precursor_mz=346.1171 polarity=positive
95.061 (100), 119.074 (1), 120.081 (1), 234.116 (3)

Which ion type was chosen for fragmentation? [M+Na]+. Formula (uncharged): C18H17N3O3. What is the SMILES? Cn1cc(COC(=O)c2nc(-c3ccccc3)oc2C2CC2)cn1. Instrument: Bruker timsTOF Pro 2. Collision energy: 40 eV. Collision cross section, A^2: 193.9.
